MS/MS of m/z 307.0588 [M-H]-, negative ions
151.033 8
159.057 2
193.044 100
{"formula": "C14H16N2O2S2", "smiles": "C=CCSCC(=O)Nc1nc(-c2cc(C)oc2C)cs1", "instrument": "Bruker timsTOF Pro 2", "collision_energy": "stepped 20/40/60 eV", "ccs": "177.6"}
